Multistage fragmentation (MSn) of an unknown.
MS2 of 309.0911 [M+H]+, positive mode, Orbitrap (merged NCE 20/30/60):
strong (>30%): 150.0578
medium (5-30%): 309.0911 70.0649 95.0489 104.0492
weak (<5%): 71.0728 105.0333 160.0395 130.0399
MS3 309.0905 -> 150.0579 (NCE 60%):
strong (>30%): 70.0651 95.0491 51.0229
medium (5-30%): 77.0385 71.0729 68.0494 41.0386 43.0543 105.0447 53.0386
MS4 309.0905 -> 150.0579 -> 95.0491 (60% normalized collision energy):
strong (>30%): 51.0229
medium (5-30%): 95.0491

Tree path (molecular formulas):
C14H17N2O4S+ -(C9H5NO2)-> C5H12NO2S+
Q: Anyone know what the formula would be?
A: C14H16N2O4S
Q: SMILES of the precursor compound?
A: O=S(C)(=O)C1CCN(C(=O)Cc2noc3ccccc23)C1
